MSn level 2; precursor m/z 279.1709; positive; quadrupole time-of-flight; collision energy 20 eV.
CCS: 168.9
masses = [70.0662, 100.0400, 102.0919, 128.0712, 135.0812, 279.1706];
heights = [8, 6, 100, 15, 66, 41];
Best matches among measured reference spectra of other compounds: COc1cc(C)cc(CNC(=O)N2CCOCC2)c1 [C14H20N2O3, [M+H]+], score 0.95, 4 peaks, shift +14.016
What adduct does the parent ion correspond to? [M+H]+
Which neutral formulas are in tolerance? C15H22N2O3 (+2.1 ppm), C10H23ClN6O (+5.2 ppm), C8H19FN8O2 (+7.6 ppm), C15H22F4 (-7.7 ppm); 12 CHNOPSFCl formulas within 10 ppm
Determine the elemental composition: C15H22N2O3
Fragment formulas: 135.0812 C9H11O+, 128.0712 C6H10NO2+, 102.0919 C5H12NO+, 100.0400 C4H6NO2+, 70.0662 C4H8N+
The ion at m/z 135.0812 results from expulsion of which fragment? C6H12N2O2
Molecular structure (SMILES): COc1cc(C)cc(CNC(=O)N2CCC(OC)C2)c1
